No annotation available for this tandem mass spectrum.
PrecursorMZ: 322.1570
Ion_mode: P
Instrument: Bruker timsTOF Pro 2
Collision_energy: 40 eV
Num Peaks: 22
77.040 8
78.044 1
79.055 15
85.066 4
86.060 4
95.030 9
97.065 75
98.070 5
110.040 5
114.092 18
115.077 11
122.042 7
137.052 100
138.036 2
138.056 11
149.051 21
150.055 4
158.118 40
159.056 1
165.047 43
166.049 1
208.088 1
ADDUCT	[M+H]+
PRECURSOR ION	C16H21FN3O3+
FORMULA	C16H20FN3O3
RDBE	8
GROUPS	alcohol; tertiary amine; benzene ring; aryl fluoride
SMILES	o1nc(-c2ccc(F)cc2)nc1CN(C)C1(CO)CCOCC1
NAME	[4-({[3-(4-fluorophenyl)-1,2,4-oxadiazol-5-yl]methyl}(methyl)amino)oxan-4-yl]methanol
